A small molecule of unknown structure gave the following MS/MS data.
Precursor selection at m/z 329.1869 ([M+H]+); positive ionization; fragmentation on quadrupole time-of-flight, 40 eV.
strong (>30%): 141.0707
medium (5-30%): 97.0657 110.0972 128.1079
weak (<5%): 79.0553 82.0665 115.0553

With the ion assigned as [M+H]+, the free molecule has mass 329.1869 - 1.0073 = 328.1796.
The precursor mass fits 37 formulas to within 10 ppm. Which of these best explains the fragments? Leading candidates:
C10H26FN6O3P +2.5 ppm, 98%
C19H24N2O3 +2.8 ppm, 100%
C14H22F2N6O -8.2 ppm, 100%
Tied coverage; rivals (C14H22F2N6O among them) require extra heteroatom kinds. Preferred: C19H24N2O3, +2.8 ppm, RDBE 9.
How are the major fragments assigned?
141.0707 C11H9+, loss of C8H16N2O3
128.1079 C7H14NO+, loss of C12H11NO2
110.0972 C7H12N+, loss of C12H13NO3
97.0657 C6H9O+, loss of C13H16N2O2
Fragment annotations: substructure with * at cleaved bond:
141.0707 *Cc1ccc2ccccc2c1
128.1079 *N(C)CC1(*)CCOCC1
97.0657 *CC1(*)CCOCC1
Compound: 3-[(4-hydroxyoxan-4-yl)methyl]-3-methyl-1-[(naphthalen-2-yl)methyl]urea. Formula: C19H24N2O3. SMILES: O1CCC(O)(CN(C)C(=O)NCc2ccc3ccccc3c2)CC1.
